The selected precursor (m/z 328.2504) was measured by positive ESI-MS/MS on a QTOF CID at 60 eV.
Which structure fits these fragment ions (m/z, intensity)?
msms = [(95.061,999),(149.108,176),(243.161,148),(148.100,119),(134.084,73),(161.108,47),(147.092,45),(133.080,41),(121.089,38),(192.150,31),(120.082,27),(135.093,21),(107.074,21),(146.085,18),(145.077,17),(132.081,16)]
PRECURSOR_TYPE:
[M+H]+
Formula:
C19H29N5
Report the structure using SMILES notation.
Cc1cc(NCc2cnn(C)c2)cc(N2CCN(C(C)C)CC2)c1
